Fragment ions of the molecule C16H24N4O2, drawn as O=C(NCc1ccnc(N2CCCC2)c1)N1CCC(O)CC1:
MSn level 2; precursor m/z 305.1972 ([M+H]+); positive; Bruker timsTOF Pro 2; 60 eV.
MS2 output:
90.0337,0.05 C6H4N+
105.0457,0.04 C6H5N2+
108.0689,0.03 C6H8N2+
120.0677,0.11 C7H8N2+
133.0397,0.19 C7H5N2O+
150.0667,0.08 C7H8N3O+
162.0667,1.00 C8H8N3O+
162.1169,0.06 C10H14N2+
174.0664,0.03 C9H8N3O+
187.0763,0.04
202.0980,0.45 C11H12N3O+
204.1139,0.35 C11H14N3O+
CCS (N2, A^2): 179.9
